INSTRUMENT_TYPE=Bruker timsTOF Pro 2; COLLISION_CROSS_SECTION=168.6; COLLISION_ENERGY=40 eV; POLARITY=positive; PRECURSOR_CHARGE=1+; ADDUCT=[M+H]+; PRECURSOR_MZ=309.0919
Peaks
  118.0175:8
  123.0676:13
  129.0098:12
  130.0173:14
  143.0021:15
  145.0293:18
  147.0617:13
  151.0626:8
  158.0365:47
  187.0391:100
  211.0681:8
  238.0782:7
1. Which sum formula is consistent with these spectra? C14H14ClFN4O
2. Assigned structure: c1ccc(C2CC(O)CN2c2ncnc(N)c2Cl)cc1F
